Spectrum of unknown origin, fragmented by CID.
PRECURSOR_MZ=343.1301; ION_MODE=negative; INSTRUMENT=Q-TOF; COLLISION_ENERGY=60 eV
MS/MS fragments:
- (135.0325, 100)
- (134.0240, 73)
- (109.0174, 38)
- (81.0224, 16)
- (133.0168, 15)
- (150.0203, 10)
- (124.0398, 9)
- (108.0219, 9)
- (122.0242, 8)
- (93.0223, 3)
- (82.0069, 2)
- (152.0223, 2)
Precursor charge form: [M-H]-
Anyone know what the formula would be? C18H20N2O5
What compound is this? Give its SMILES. CCOc1ccc2c(c1)C(NC(=O)c1c[nH]c(=O)cc1OC)CCO2
